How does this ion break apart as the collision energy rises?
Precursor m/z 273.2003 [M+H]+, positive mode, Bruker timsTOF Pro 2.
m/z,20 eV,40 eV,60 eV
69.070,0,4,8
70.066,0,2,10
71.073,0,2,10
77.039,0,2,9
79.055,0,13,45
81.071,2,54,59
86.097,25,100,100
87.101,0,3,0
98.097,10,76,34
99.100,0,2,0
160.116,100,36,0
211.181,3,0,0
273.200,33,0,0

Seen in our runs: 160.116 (C8H18NS+) tops the low-energy scan, 86.097 (C5H12N+) tops the high-energy scan.
Note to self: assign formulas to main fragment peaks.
160.116 C8H18NS+, 98.097 C6H12N+, 86.097 C5H12N+, 81.071 C6H9+, 79.055 C6H7+, 70.066 C4H8N+
Which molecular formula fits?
C14H28N2OS
Any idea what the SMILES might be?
C1CCCN(C(=O)C(N)C(C)(C)C)CC1SCC
